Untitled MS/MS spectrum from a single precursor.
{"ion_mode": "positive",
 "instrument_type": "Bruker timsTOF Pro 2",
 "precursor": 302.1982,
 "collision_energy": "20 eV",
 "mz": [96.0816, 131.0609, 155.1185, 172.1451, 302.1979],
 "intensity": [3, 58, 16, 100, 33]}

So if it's [M+H]+, the molecule itself is 302.1982 - 1.0073 = 301.1909 Da.
10 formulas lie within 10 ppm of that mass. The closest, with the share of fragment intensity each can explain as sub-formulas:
C13H24FN5O2 -1.6 ppm, 67%
C16H23N5O +2.2 ppm, 100%
C14H28N3O2P -3.3 ppm, 67%
Fragment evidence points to C16H23N5O; deviation +2.2 ppm, 8 rings plus double bonds.
Proposed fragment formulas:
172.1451 C8H18N3O+, loss of C8H6N2
155.1185 C8H15N2O+, loss of C8H9N3
131.0609 C8H7N2+, loss of C8H17N3O
Fragment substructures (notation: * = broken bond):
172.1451 *NC1CCN(CC(=O)NC)CC1
155.1185 *C1CCN(CC(=O)NC)CC1
131.0609 *Cc1ccc2[nH]cnc2c1
Hit: 2-(4-{[(1H-1,3-benzodiazol-5-yl)methyl]amino}piperidin-1-yl)-N-methylacetamide, C16H23N5O, CNC(=O)CN1CCC(NCc2ccc3[nH]cnc3c2)CC1
